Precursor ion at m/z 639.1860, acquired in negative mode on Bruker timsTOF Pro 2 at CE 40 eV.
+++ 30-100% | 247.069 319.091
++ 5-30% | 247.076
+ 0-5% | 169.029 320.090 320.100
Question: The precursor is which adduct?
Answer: [2M-H]-
Question: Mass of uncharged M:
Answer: 320.0972
Question: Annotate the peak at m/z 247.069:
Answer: C13H9F2N2O-
Question: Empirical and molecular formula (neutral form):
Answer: C16H14F2N2O3
Question: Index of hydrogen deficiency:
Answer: 10
Question: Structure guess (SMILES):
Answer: O=C(O)CCN(Cc1ccc(F)c(F)c1)C(=O)c1cccnc1
Question: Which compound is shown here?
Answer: 3-{N-[(3,4-difluorophenyl)methyl]-1-(pyridin-3-yl)formamido}propanoic acid
